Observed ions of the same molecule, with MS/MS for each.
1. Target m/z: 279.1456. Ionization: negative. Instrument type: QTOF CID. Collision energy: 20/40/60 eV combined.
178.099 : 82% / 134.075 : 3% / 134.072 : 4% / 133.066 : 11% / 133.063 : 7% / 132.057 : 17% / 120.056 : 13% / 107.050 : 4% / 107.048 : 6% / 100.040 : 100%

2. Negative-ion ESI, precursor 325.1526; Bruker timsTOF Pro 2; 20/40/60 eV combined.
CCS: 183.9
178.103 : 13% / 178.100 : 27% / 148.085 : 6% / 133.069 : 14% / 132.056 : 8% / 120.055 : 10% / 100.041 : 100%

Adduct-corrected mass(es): 280.1529 from 279.1456 as [M-H]-, 280.1544 from 325.1526 as [M+HCOO]-.
Question: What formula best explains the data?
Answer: C13H20N4O3
Question: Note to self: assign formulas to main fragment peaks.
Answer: from the [M+HCOO]- precursor, 178.100 C9H12N3O-, 132.056 C7H6N3-, 100.041 C4H6NO2-
Question: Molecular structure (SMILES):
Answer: CC(O)CNC(=O)Nc1ccc(N2CCOCC2)nc1
